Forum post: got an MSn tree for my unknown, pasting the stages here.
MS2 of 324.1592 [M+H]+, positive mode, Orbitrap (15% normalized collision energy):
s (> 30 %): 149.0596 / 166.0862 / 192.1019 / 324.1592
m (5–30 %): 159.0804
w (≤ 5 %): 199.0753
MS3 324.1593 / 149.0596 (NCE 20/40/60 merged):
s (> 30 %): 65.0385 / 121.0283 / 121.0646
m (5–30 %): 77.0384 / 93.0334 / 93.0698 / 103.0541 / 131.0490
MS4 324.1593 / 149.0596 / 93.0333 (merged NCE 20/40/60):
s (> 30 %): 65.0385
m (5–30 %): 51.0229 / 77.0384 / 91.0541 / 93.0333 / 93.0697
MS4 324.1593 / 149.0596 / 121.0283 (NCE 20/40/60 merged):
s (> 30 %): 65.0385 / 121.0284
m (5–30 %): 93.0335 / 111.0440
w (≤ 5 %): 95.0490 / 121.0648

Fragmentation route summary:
C20H22NO3+, minus C11H13NO gives C9H9O2+, minus C3H4O gives C6H5O+
C20H22NO3+, minus C11H13NO gives C9H9O2+, minus C2H4 gives C7H5O2+
FORMULA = C20H21NO3
SMILES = CCOc1ccccc1C(=O)NC(C)Cc1cc2ccccc2o1
